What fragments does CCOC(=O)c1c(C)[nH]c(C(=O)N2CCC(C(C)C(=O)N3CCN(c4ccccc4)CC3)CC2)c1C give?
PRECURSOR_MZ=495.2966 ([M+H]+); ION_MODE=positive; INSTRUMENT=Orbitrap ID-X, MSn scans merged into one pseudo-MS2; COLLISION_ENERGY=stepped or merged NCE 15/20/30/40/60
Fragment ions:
S, 30-100%:
82.0650 / 118.0651 / 120.0807 / 140.1069 / 163.1229
M, 5-30%:
51.0229 / 55.0542 / 77.0384 / 91.0541 / 95.0490 / 302.2227 / 328.2019
